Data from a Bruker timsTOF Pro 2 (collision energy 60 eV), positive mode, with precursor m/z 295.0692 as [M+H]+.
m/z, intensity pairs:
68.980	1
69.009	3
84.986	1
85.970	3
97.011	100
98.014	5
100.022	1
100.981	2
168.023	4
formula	C12H14N4OS2
smiles	C(c1cccs1)N(C)C(=O)Nc1nnc(C2CC2)s1
